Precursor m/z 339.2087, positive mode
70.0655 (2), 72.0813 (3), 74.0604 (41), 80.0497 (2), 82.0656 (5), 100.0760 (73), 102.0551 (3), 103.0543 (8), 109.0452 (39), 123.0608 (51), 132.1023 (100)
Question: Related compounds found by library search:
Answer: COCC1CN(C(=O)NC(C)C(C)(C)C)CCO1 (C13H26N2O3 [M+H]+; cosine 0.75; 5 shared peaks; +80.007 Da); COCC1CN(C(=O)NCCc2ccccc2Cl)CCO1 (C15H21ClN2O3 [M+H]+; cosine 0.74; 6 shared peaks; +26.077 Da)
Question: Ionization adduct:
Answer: [M+H]+
Question: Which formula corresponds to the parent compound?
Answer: C18H27FN2O3
Question: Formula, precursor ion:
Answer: C18H28FN2O3+
Question: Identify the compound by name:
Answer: N-[1-(3-fluorophenyl)-2,2-dimethylpropyl]-2-(methoxymethyl)morpholine-4-carboxamide
Question: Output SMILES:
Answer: COCC1CN(C(=O)NC(c2cccc(F)c2)C(C)(C)C)CCO1
Question: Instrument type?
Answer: Bruker timsTOF Pro 2
Question: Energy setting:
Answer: 40 eV
Question: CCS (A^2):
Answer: 178.3
